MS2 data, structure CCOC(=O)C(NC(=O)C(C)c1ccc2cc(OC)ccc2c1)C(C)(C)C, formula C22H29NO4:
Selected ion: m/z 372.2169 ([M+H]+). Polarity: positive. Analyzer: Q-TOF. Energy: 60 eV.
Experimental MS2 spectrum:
170.0735 100
185.0968 63
153.0707 48
154.0781 40
155.0860 23
169.0656 22
142.0784 21
152.0628 17
86.0975 17
141.0705 15
129.0706 6
128.0625 4
155.0502 4
115.0551 4
184.0890 4
156.0578 4
